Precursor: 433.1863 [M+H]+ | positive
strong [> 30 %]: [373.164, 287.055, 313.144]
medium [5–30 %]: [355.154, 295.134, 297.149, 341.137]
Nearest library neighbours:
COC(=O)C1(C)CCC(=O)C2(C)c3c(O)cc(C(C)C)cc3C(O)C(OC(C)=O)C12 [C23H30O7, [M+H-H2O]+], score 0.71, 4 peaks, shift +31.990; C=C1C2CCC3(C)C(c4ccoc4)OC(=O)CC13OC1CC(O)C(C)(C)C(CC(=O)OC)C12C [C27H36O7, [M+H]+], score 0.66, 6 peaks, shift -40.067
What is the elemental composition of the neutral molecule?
C23H28O8
Pathway, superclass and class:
Terpenoids; Diterpenoids; Spongiane diterpenoids
Compound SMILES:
COC(=O)C1CC(OC(C)=O)C(=O)C2C1(C)CCC1C(=O)OC(c3ccoc3)CC12C
Proper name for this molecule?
Salvinorin A
Where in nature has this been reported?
Salvia divinorum
Instrument:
Orbitrap ID-X
Collision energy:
20% (normalized)
